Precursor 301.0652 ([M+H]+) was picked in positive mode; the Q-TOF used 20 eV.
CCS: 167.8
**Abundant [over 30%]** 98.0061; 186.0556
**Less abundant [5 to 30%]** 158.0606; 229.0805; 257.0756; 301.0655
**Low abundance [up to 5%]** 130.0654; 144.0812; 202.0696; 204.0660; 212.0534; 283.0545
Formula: C15H12N2O3S
Smiles: Cc1ccc(-c2ocnc2C(=O)OCc2nccs2)cc1
